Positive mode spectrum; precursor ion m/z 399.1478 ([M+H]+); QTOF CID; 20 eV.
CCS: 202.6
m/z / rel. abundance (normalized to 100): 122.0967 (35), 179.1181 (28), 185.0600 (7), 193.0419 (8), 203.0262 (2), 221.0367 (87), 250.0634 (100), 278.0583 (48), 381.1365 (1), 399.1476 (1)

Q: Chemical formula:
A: C22H23ClN2O3
Q: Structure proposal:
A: c1(C)cccc(C)c1NC(=O)CNC(=O)C1CC12CCOc1ccc(Cl)cc12
